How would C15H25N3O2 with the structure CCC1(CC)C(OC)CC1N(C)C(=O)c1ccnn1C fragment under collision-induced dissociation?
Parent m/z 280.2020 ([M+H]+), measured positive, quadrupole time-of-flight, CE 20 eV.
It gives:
(67.0544, 3) (C5H7+)
(71.0494, 3) (C4H7O+)
(99.0807, 7) (C6H11O+)
(109.0398, 28) (C5H5N2O+)
(109.1014, 25) (C8H13+)
(138.1025, 5) (C7H12N3+)
(140.0820, 12) (C6H10N3O+)
(141.1278, 9) (C9H17O+)
(152.0823, 5) (C7H10N3O+)
(166.0976, 13) (C8H12N3O+)
(191.1550, 4)
(217.1333, 2) (C13H17N2O+)
(248.1758, 15) (C14H22N3O+)
(280.2020, 100) (C15H26N3O2+)
CCS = 170.8
